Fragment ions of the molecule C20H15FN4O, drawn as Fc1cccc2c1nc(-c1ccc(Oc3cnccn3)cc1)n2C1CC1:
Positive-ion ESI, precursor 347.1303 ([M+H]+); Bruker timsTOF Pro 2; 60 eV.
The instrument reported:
5-30% | 277.089 [C16H10FN4+] 223.067 [C14H8FN2+] 278.096 250.078
above 30% of base peak | 251.086 224.074 [C14H9FN2+] 211.067 [C13H8FN2+] 238.078
Collision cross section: 183.4
